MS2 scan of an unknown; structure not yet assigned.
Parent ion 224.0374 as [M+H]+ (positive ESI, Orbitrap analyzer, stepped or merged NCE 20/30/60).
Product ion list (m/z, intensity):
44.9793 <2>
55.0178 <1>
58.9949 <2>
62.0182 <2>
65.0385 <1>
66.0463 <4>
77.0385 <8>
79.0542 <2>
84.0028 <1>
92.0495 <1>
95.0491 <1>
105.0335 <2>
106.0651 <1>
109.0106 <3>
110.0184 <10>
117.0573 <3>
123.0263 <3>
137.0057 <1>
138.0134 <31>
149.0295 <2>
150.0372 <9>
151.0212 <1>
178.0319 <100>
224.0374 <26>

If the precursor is [M+H]+, then M = 224.0374 - 1.0073 = 223.0301 Da.
Candidates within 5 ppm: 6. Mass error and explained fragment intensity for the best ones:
C8H11F2NS2 +0.1 ppm, 20%
C10H9NO3S -0.9 ppm, 100%
C8H3F2N5O -2.0 ppm, 6%
C5H10ClN5OS +3.0 ppm, 7%
C7H7F2NO5 +4.0 ppm, 10%
m/z 178.0319 cannot arise from C8H11F2NS2, but from C10H9NO3S it is readily C9H8NOS+.
Looks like C10H9NO3S is the answer: fragments fit, -0.9 ppm, RDBE 7.
Working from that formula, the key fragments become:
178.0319 C9H8NOS+, loss of formic acid (or H2O + CO) (CH2O2)
150.0372 C8H8NS+, loss of C2H2O3
Putative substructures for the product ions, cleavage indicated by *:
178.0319 *Cc1nc(-c2ccco2)c(C)s1
These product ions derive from Cc1sc(CC(=O)O)nc1-c1ccco1, molecular formula C10H9NO3S.
